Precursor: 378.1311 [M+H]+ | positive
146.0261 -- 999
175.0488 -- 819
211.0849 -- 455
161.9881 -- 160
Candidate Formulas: C18H15N7O3 (+0.5 ppm), C20H24ClNO2S (+5.8 ppm), C12H19F4N3O6 (+7.5 ppm); 112 CHNOPSFCl formulas within 10 ppm
Formula: C18H15N7O3
Fragments: 175.0488 C9H7N2O2+
Smiles: Cc1ccc(NC(=O)Cn2c(=O)[nH]c3ccccc3c2=O)cc1-n1cnnn1
Instrument: Bruker timsTOF Pro 2
Collision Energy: 40 eV
Ccs: 210.5
